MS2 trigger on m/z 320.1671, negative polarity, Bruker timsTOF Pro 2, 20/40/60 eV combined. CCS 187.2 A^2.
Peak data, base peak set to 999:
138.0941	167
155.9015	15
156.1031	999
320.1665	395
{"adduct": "[M-H]-", "formula": "C18H24FNO3", "fragments": "156.1031 C8H14NO2-", "smiles": "CC(CC(=O)N1CCCCC1CCC(=O)O)c1cccc(F)c1"}
